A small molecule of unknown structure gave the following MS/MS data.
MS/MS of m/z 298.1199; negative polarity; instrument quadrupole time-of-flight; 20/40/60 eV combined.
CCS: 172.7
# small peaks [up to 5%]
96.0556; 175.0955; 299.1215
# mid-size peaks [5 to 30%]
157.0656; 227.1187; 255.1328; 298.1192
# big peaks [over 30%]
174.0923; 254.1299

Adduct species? [M-H]-
List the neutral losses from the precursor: CO2 (carbon dioxide) to 254.1299
Molecular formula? C16H17N3O3
Output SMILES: O=C(O)Cn1cc(NC(=O)CC2CCc3ccccc32)cn1
